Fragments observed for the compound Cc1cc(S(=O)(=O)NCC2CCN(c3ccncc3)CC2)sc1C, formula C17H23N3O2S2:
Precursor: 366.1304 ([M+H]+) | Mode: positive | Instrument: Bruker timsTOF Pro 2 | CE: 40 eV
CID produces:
strong (30-100%)	366.131 [C17H24N3O2S2+]
medium (5-30%)	107.062 108.069 [C6H8N2+] 120.070 [C7H8N2+] 121.077 [C7H9N2+] 161.108 [C10H13N2+] 162.115 [C10H14N2+] 190.135 [C11H16N3+]
CCS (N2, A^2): 188.9
